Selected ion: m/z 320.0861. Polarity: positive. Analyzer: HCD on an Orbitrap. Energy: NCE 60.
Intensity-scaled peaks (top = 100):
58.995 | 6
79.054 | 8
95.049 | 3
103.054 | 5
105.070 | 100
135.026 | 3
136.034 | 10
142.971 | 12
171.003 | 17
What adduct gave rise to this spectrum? [M+H]+. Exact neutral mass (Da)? 319.0798. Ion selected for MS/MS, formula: C17H19ClNOS+. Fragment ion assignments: 171.003 C8H8ClS+; 142.971 C6H4ClS+; 136.034 C8H8S+; 105.070 C8H9+; 79.054 C6H7+. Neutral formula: C17H18ClNOS. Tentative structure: CC(Sc1ccc(Cl)cc1)C(=O)NC(C)c1ccccc1.
